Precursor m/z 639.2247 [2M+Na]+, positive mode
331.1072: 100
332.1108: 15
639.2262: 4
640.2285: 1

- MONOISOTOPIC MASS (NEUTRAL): 308.1172
- Identify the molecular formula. C15H17FN2O4
- RDBE: 8
- Instrument: Bruker timsTOF Pro 2
- CE: stepped 20/40/60 eV
- Collision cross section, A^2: 246.5
